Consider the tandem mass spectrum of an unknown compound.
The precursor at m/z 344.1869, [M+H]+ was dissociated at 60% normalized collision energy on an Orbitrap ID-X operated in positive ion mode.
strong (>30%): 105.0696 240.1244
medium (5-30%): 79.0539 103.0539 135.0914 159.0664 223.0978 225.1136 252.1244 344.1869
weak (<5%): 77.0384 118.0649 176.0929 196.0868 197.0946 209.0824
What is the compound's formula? C21H21N5. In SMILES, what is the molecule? Cc1nnc(NCCc2ccccc2)c2nn(-c3ccccc3)c(C)c12.
